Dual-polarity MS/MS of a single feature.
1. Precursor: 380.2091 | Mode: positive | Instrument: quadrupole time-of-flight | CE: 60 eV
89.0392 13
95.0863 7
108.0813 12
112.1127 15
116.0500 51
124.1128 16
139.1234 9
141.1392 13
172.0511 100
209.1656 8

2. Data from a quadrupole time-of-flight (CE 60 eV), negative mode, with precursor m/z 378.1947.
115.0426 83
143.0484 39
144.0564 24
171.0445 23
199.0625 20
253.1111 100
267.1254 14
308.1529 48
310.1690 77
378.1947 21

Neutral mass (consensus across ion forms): 379.2018 from 380.2091 as [M+H]+, 379.2020 from 378.1947 as [M-H]-
1. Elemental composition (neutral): C21H25N5O2
2. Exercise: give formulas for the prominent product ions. from the [M+H]+ precursor, 172.0511 C9H6N3O+, 141.1392 C8H17N2+, 124.1128 C8H14N+, 116.0500 C8H6N+, 112.1127 C7H14N+
3. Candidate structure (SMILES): O=C(c1c[nH]nc1-c1ccncc1)N1CCC2(CCCN(C(=O)C3CC3)C2)C1
